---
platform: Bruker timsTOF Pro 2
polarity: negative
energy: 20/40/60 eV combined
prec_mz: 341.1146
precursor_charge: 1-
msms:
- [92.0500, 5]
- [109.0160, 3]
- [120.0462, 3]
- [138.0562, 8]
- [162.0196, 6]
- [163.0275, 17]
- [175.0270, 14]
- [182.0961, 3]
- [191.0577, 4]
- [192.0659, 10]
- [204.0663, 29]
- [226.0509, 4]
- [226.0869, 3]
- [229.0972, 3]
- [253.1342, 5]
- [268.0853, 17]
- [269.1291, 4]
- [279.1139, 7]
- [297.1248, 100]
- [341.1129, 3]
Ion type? [M-H]-. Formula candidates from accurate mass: C18H18N2O5 (+0.9 ppm), C21H23ClS (+2.9 ppm), C14H25F2O3PS (-3.3 ppm), C10H21Cl2FN8 (-9.2 ppm), C13H21ClF6O (+9.8 ppm); 79 CHNOPSFCl formulas within 10 ppm. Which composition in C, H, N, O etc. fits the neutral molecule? C18H18N2O5. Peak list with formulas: 297.1248 C17H17N2O3-; 268.0853 C15H12N2O3-; 204.0663 C11H10NO3-. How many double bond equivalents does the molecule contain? 11. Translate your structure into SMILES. c1cc(C(=O)N(CC)C2CCN(c3ccccc3)C2=O)oc1C(=O)O.
